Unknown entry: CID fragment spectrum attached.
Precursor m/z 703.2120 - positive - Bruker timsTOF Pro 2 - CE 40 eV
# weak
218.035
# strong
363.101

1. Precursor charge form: [2M+Na]+
2. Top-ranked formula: C16H16N6OS
3. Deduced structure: Cn1cc(N2CCC(Sc3ncn(-c4ccccc4)n3)C2=O)cn1
